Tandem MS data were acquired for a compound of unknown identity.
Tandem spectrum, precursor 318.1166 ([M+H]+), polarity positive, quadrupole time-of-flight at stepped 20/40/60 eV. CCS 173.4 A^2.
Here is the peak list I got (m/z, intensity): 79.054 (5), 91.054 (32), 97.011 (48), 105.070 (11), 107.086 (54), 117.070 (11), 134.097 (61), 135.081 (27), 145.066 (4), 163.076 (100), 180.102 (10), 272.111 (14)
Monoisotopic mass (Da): 317.1086. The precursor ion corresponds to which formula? C17H20NO3S+. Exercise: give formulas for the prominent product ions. 163.076 C10H11O2+, 134.097 C9H12N+, 107.086 C8H11+. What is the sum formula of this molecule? C17H19NO3S. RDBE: 9. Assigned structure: Cc1ccc(C(NC(=O)CCc2cccs2)C(=O)O)cc1C.
